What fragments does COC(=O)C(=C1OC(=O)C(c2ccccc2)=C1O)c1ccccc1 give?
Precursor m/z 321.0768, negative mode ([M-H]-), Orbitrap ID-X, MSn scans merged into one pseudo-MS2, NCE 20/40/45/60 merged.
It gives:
- 41.0031/7 <C2HO->
- 117.0346/41 <C8H5O->
- 189.0708/58 <C15H9->
- 190.0787/93 <C15H10->
- 234.0686/87 <C16H10O2->
- 249.0917/100 <C17H13O2->
- 262.0630/20 <C17H10O3->
- 321.0768/41 <C19H13O5->
